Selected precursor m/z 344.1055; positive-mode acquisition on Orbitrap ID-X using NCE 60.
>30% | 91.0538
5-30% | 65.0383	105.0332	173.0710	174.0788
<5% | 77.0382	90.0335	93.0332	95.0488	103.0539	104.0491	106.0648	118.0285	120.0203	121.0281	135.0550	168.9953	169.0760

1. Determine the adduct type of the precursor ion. [M+H]+
2. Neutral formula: C17H17N3O3S
3. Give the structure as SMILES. CCc1nnc(-c2cccc(S(=O)(=O)NCc3ccccc3)c2)o1
